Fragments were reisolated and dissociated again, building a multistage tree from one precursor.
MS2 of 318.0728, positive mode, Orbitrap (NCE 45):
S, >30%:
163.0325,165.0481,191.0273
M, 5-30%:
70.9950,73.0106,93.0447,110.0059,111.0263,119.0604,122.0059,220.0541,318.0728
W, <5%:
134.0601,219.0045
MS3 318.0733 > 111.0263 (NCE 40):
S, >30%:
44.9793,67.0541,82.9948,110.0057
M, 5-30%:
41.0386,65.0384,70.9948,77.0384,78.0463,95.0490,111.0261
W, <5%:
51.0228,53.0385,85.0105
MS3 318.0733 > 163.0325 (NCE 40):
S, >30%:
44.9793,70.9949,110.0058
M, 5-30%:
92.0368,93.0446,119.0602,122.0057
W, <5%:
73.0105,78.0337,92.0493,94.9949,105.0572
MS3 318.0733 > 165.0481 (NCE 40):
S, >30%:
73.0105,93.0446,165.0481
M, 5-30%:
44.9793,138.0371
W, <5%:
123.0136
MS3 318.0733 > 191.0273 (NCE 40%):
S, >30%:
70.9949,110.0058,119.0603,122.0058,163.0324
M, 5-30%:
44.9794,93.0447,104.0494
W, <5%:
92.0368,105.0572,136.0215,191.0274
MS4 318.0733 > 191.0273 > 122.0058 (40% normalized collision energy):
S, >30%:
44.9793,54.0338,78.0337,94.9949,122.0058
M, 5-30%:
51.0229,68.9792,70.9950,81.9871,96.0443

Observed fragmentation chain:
C15H16N3OS2+ -(C9H9N3OS)-> C6H7S+
C15H16N3OS2+ -(C7H9NOS)-> C8H7N2S+
C15H16N3OS2+ -(C7H7NOS)-> C8H9N2S+
C15H16N3OS2+ -(C6H9NS)-> C9H7N2OS+
Adduct: [M+H]+
Formula: C15H15N3OS2
Smiles: Cc1nc(-n2cccc2)sc1C(=O)NCCc1ccsc1
